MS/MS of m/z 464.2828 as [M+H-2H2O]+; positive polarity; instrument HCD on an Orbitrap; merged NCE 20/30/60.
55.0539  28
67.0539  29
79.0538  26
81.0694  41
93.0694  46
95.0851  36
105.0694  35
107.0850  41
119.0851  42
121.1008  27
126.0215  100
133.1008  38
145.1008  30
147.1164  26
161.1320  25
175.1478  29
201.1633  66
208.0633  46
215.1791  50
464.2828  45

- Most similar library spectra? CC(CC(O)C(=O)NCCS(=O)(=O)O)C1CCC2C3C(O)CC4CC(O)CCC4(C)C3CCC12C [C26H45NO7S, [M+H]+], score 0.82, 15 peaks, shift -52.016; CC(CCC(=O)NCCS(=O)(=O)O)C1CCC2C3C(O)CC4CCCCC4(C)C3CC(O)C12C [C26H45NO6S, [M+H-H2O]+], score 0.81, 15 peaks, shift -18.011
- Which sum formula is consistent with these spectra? C26H45NO6S
- Identify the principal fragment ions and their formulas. 215.1791 C16H23+; 201.1633 C15H21+; 126.0215 C2H8NO3S+
- Which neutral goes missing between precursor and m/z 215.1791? C10H19NO4S
- How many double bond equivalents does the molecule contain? 5
- What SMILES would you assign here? C(CNC(=O)CCC(C)C1CCC2C3C(O)CC4CC(O)CCC4(C)C3CCC12C)S(=O)(=O)O
- Name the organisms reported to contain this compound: Homo sapiens
